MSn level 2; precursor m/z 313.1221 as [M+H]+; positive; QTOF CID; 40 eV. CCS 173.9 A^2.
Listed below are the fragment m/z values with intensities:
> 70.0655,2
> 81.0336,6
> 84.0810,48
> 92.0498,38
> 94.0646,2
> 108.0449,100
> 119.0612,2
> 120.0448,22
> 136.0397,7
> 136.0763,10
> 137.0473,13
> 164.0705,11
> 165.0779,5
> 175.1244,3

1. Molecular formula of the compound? C14H20N2O4S
2. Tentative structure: CCOC(=O)c1ccc(NS(=O)(=O)N2CCCCC2)cc1
3. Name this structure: ethyl 4-[(piperidine-1-sulfonyl)amino]benzoate
